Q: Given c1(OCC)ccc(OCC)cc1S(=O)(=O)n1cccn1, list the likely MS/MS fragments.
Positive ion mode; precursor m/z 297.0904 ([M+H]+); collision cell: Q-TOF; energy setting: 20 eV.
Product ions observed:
109.0650 11
119.0497 5
137.0603 69
156.9961 40
165.0916 30
185.0274 100
187.0251 7
229.0539 5
Collision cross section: 161.3
